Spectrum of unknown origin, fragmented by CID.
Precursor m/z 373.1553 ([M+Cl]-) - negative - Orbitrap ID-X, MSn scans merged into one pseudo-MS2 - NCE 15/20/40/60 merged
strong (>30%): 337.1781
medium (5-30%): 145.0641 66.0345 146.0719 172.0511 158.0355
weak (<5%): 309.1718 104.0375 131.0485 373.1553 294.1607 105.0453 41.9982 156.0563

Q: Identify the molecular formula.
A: C18H22N6O
Q: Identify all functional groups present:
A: amide; benzene ring
Q: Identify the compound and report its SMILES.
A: Cc1nnnn1-c1cccc(NC(=O)C(CC(C)C)n2cccc2)c1
